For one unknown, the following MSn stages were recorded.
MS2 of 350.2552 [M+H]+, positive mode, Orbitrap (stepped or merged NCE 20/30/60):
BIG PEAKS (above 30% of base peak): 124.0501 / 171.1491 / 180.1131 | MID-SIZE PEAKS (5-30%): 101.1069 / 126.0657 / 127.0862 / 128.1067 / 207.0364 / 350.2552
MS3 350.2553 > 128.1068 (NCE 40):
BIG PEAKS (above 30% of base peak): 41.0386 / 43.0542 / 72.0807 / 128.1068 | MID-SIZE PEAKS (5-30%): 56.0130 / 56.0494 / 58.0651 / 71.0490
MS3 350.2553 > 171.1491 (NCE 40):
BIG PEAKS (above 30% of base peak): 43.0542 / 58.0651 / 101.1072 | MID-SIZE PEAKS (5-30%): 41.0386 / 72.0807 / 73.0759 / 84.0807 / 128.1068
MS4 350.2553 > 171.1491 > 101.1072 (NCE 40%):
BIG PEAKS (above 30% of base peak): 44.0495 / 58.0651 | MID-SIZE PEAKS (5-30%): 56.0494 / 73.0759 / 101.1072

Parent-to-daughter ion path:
C18H32N5O2+ -(C11H18N4O)-> C7H14NO+
C18H32N5O2+ -(C9H13N3O)-> C9H19N2O+ -(C4H6O)-> C5H13N2+
{"formula": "C18H31N5O2", "name": "N-[1-(butan-2-yl)-5-methyl-1H-pyrazol-3-yl]-4-(2-methylpropanoyl)-1,4-diazepane-1-carboxamide", "smiles": "CCC(C)n1nc(NC(=O)N2CCCN(C(=O)C(C)C)CC2)cc1C"}
